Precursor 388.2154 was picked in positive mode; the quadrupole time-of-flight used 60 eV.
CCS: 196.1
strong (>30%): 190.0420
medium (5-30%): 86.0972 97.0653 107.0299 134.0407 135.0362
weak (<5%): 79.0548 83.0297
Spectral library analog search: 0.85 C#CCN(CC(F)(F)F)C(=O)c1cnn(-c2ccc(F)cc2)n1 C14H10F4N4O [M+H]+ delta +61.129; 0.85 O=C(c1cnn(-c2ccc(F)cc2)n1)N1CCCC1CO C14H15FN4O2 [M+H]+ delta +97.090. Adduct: [M+H]+. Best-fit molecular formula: C20H26FN5O2. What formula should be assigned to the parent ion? C20H27FN5O2+. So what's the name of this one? 2-(4-fluorophenyl)-N-{[4-(piperidin-1-yl)oxan-4-yl]methyl}-2H-1,2,3-triazole-4-carboxamide. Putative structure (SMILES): O=C(NCC1(N2CCCCC2)CCOCC1)c1cnn(-c2ccc(F)cc2)n1.
